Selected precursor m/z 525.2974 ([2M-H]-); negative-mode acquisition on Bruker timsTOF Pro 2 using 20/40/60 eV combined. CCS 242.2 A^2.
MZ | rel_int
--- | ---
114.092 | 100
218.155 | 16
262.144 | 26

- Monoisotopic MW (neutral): 263.1521
- Which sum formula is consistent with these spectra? C15H21NO3
- Fragment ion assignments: 262.144 C15H20NO3-, 218.155 C14H20NO-, 114.092 C6H12NO-
- Identify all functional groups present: carboxylic acid; amide; benzene ring
- Candidate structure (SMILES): CC(C)(C)CC(=O)NCc1ccc(CC(=O)O)cc1
